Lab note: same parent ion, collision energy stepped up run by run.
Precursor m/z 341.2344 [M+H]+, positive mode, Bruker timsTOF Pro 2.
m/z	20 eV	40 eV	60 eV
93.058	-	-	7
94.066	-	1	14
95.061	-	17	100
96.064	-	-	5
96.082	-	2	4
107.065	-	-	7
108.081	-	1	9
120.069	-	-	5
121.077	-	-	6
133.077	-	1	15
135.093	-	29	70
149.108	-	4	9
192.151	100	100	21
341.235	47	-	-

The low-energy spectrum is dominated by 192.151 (C11H18N3+), the high-energy spectrum by 95.061 (C5H7N2+).
Formula: C20H28N4O
Smiles: Cc1ccc(C)c(NC(=O)C(C)N2CCC(Cc3cnn(C)c3)C2)c1
